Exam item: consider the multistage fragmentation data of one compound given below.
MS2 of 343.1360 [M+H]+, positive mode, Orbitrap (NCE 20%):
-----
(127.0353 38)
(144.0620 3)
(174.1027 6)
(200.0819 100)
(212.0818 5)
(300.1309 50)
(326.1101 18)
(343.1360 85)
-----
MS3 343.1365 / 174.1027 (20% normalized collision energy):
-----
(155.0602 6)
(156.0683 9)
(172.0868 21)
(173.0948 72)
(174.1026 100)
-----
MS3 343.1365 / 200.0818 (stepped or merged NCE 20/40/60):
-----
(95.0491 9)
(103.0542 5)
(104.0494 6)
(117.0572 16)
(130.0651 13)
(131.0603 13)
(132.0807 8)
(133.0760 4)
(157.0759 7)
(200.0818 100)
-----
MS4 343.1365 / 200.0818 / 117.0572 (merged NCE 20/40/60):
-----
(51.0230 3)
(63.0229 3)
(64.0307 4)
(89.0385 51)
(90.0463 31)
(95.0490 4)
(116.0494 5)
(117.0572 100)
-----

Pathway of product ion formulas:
C18H17F2N4O+, minus C8H5F2NO gives C10H12N3+
C18H17F2N4O+, minus C7H7F2N gives C11H10N3O+
Formula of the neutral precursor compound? C18H16F2N4O. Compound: 1-[(3,4-difluorophenyl)methyl]-3-(5-methyl-1-phenyl-1H-pyrazol-3-yl)urea. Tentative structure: Cc1cc(NC(=O)NCc2ccc(F)c(F)c2)nn1-c1ccccc1.
